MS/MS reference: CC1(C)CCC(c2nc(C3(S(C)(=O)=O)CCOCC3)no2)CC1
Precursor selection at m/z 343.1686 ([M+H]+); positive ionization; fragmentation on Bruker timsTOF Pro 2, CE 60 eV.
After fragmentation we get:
67.054:6[C5H7+] 69.070:100[C5H9+] 80.049:4 83.049:11[C5H7O+] 95.060:7[C5H7N2+] 96.045:4 97.076:10[C5H9N2+] 109.101:4[C8H13+] 111.118:25[C8H15+] 123.056:6[C6H7N2O+] 233.165:39[C14H21N2O+]
CCS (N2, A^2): 180.5
